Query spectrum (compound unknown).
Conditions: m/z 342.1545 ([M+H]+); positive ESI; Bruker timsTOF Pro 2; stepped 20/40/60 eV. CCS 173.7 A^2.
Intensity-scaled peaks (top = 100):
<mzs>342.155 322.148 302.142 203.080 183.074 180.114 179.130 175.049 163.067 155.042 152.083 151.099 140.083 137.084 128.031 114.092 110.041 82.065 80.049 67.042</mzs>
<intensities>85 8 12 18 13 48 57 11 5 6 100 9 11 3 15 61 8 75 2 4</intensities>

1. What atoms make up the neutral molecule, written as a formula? C15H18F3N5O
2. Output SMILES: O=c1n(CCCNc2ncccc2C(F)(F)F)nc2n1CCCC2
